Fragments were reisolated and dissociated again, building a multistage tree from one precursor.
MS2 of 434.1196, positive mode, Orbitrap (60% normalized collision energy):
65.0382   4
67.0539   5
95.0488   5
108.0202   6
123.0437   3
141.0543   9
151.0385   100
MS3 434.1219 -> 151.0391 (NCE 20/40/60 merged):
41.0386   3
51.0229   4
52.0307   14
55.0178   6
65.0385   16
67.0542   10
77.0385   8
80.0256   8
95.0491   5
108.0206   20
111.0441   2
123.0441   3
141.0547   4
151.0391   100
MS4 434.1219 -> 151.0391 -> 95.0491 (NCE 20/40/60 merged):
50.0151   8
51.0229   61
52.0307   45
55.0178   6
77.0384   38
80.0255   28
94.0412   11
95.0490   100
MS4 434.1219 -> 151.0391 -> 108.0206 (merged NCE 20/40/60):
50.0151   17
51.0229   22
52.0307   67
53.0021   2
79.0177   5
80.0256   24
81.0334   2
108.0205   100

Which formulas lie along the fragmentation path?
C22H19F3NO5+ -(C14H12F3NO2)-> C8H7O3+ -(C2O2)-> C6H7O+
C22H19F3NO5+ -(C14H12F3NO2)-> C8H7O3+ -(C2H3O)-> C6H4O2+
ADDUCT	[M+H]+
FORMULA	C22H18F3NO5
SMILES	COc1cccc(Oc2ccc(C(F)(F)F)cc2NC(=O)c2ccc(O)c(OC)c2)c1
